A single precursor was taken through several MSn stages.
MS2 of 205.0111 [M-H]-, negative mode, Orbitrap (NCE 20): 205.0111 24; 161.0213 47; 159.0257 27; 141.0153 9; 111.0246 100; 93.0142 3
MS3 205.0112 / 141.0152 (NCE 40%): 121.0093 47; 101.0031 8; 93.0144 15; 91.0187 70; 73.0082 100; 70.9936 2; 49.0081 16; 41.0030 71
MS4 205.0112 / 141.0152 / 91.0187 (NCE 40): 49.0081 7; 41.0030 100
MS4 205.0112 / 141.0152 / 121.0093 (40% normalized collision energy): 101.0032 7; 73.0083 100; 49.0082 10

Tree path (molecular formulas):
C8H4F3O3-, minus CHFO2 gives C7H3F2O-, minus CF2 gives C6H3O-
C8H4F3O3-, minus CHFO2 gives C7H3F2O-, minus FH gives C7H2FO-
Which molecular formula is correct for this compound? C8H5F3O3
Proposed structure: O=C(O)c1ccc(OC(F)F)c(F)c1
What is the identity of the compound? 4-(difluoromethoxy)-3-fluorobenzoic acid
